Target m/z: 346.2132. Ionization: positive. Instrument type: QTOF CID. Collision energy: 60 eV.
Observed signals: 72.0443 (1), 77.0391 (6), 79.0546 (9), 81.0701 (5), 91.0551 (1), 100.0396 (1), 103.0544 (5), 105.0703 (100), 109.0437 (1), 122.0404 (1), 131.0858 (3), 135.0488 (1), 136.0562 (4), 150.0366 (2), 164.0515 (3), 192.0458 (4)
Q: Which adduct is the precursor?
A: [M+H]+
Q: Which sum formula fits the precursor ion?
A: C19H28N3O3+
Q: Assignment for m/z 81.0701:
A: C6H9+
Q: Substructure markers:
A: 77.0391 = phenyl
Q: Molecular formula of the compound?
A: C19H27N3O3
Q: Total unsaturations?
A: 8
Q: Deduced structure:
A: C(=O)(CNC(=O)CNC(C)=O)NCC1(c2cccc(C)c2)CCCC1
